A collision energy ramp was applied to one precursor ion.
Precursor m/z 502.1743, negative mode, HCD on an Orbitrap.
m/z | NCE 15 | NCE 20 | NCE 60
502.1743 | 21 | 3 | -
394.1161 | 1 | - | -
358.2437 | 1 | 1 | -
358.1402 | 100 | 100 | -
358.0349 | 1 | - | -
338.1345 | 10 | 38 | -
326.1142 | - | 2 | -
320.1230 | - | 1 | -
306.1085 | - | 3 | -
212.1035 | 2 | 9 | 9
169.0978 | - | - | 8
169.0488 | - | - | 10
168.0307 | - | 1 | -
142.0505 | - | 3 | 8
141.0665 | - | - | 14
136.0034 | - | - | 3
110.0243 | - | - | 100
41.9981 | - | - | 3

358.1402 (C18H20N3O5-) dominates at low energy and 110.0243 (C5H4NO2-) at high energy.
{"adduct": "[M+Cl]-", "formula": "C22H30FN3O7", "smiles": "COC(=O)CC(NC(=O)C(C)NC(=O)C(NC(=O)OCc1ccccc1)C(C)C)C(=O)CF"}
